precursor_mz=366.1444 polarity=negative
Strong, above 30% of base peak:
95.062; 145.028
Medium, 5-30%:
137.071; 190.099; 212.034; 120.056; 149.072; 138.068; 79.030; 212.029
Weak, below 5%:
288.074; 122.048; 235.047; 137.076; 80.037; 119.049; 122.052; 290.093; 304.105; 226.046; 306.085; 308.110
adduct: [M-H]-
formula: C18H20F3N3O2
fragments: 212.034 C10H5F3NO-; 190.099 C10H12N3O-; 145.028 C7H4F3-
smiles: Cc1[nH]nc(C(=O)NC2(c3cccc(C(F)(F)F)c3)CCOCC2)c1C
instrument: Bruker timsTOF Pro 2
collision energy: 60 eV
ccs: 187.9
